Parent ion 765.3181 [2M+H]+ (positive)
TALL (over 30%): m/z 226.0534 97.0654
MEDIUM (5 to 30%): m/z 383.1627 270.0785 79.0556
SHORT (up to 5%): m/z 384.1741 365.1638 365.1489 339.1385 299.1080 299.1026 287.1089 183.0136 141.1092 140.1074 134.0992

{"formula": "C18H26N2O5S", "fragments": "270.0785 C12H16NO4S+; 226.0534 C10H12NO3S+; 97.0654 C6H9O+", "smiles": "CCNS(=O)(=O)c1ccc(C)c(C(=O)N2CCOC3(CCCOC3)C2)c1", "name": "3-{1,8-dioxa-4-azaspiro[5.5]undecane-4-carbonyl}-N-ethyl-4-methylbenzene-1-sulfonamide", "instrument": "Bruker timsTOF Pro 2", "collision_energy": "60 eV", "ccs": "253.5"}
